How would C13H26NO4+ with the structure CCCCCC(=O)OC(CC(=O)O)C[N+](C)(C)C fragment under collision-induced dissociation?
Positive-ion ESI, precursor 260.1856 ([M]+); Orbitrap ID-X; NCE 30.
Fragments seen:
+++, >30%: 85.0282 | ++, 5-30%: 60.0806 | +, <5%: 71.0853 99.0802 144.1019 201.1125 260.1863
